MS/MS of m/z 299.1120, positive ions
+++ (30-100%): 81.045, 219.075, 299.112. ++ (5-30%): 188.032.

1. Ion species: [M+H]+
2. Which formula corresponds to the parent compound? C13H13F3N4O
3. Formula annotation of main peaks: 219.075 C9H10F3N2O+; 188.032 C8H5F3NO+; 81.045 C4H5N2+
4. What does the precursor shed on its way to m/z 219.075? C4H4N2
5. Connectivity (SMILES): Cc1nc(C(F)(F)F)ccc1C(=O)N(C)Cc1c[nH]cn1
6. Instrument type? Bruker timsTOF Pro 2
7. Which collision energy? 20 eV
8. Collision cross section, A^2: 172.1
